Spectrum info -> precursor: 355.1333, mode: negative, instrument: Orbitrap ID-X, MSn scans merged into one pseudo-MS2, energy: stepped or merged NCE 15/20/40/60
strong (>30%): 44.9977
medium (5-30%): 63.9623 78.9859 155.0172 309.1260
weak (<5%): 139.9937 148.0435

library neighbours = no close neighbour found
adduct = [M+HCOO]-
formula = C15H22N2O3S
precursor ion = C16H23N2O5S-
fragments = 155.0172 C7H7O2S-, 139.9937 C6H4O2S-, 78.9859 CH3O2S-, 63.9623 O2S-
groups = sulfone; urea; benzene ring
smiles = CC(c1ccc(S(C)(=O)=O)cc1)N(C)C(=O)NC1CCC1
